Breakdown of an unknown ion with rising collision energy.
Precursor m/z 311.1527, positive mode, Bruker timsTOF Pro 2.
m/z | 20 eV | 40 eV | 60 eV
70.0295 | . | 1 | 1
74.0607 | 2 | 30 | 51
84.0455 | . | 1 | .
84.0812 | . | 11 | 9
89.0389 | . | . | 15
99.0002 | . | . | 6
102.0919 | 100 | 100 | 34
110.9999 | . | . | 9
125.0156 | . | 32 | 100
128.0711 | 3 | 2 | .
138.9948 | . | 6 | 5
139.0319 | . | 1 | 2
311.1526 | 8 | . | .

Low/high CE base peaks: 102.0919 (C5H12NO+) / 125.0156 (C7H6Cl+).
Question: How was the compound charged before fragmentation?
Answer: [M+H]+
Question: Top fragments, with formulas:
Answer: 125.0156 C7H6Cl+, 102.0919 C5H12NO+, 84.0812 C5H10N+, 74.0607 C3H8NO+
Question: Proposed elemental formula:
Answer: C16H23ClN2O2
Question: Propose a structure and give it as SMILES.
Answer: O=C(NCC(C)(C)c1ccccc1Cl)N1CCCOCC1
